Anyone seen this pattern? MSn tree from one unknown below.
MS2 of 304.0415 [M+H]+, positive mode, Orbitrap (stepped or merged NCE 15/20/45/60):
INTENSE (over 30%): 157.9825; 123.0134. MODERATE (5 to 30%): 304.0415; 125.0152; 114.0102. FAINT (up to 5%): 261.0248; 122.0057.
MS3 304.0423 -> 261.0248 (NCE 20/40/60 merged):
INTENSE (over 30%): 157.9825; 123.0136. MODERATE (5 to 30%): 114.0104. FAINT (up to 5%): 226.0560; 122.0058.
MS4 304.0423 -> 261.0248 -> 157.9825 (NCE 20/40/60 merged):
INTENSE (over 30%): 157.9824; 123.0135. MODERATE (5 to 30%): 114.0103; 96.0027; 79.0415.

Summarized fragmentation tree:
C13H11ClN5S+ -(HN3)-> C13H10ClN2S+ -(C7H5N)-> C6H5ClNS+
What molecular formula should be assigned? C13H10ClN5S
Predicted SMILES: Nc1ccc(Sc2nnnn2-c2ccccc2)c(Cl)c1
